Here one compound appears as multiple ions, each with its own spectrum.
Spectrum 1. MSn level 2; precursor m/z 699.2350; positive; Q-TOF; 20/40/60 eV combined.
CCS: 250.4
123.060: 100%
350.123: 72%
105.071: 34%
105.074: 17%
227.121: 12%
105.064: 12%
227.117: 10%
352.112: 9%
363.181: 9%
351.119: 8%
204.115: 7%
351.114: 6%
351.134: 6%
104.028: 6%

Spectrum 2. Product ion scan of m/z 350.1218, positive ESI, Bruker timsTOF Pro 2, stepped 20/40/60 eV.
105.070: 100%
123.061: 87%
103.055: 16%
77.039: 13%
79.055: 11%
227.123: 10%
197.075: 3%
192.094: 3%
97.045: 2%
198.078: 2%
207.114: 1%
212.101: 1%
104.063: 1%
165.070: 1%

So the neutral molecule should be 349.1139 from 699.2350 as [2M+H]+; 349.1145 from 350.1218 as [M+H]+.
1. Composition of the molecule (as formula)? C18H20FNO3S
2. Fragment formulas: from the [2M+H]+ precursor, 123.060 C8H8F+
3. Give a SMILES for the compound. Cc1cccc(CS(=O)(=O)CC(=O)NCc2ccc(C)c(F)c2)c1
